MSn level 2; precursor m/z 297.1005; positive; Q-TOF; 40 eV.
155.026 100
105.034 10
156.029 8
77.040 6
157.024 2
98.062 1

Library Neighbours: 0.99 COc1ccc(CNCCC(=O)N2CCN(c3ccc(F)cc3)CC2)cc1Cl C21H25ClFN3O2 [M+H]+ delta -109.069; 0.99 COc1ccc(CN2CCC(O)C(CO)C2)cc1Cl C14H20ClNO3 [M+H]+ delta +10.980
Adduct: [M+H]+
Candidate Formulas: C7H17ClN8OS (-0.8 ppm), C14H17ClN2O3 (+1.5 ppm), C9H17ClF4N2O2 (+5.9 ppm); 41 CHNOPSFCl formulas within 10 ppm
Formula: C14H17ClN2O3
Fragments: 155.026 C8H8ClO+, 105.034 C7H5O+, 77.040 C6H5+
Smiles: N(Cc1ccc(OC)c(Cl)c1)C(=O)C1CC(=O)N(C)C1
Name: N-[(3-chloro-4-methoxyphenyl)methyl]-1-methyl-5-oxopyrrolidine-3-carboxamide
